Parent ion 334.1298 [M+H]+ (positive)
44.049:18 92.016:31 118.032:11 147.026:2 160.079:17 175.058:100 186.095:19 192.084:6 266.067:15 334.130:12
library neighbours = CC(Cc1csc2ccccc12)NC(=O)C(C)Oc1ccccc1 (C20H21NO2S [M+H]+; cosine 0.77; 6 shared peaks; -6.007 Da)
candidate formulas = C11H20F4N3O2P (-1.2 ppm), C18H23NOS2 (+1.3 ppm), C10H19N7O4S (+1.8 ppm), C15H21F2NO3S (+4.5 ppm); 27 CHNOPSFCl formulas within 5 ppm
formula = C18H23NOS2
groups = amide; thioether; benzene ring; thiophene
smiles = CC(Cc1csc2ccccc12)NC(=O)CSC1CCCC1
instrument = Orbitrap ID-X
collision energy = NCE 20%
